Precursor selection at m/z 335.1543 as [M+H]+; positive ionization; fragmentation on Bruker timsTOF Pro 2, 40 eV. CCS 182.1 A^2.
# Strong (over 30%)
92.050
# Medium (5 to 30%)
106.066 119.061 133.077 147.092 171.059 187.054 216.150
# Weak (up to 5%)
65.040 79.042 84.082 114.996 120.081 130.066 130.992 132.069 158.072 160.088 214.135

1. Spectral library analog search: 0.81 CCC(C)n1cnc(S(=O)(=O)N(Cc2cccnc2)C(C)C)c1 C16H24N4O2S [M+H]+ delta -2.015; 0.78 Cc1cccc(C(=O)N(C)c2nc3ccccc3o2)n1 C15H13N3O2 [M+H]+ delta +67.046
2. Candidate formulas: C16H28ClO3P (+1.7 ppm), C16H22N4O2S (+2.0 ppm), C9H25ClFN6O2P (+6.3 ppm), C9H22F3N6O2P (-7.1 ppm), C13H23F5N2S (-9.5 ppm); 53 CHNOPSFCl formulas within 10 ppm
3. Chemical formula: C16H22N4O2S
4. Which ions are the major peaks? 147.092 C9H11N2+, 133.077 C8H9N2+, 119.061 C7H7N2+, 106.066 C7H8N+, 92.050 C6H6N+
5. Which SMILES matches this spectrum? CC(C)Cn1cnc(S(=O)(=O)N(Cc2cccnc2)C2CC2)c1
